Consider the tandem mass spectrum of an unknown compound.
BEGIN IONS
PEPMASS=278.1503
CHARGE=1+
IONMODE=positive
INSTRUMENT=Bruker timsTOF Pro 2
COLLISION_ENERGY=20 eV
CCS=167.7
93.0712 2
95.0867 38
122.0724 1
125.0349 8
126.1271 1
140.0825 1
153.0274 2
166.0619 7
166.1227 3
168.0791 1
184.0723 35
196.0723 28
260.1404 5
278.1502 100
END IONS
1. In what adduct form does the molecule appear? [M+H]+
2. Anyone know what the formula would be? C14H19N3O3
3. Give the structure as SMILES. CN(CC1CC=CCC1)C(=O)Cn1cc(C(=O)O)cn1
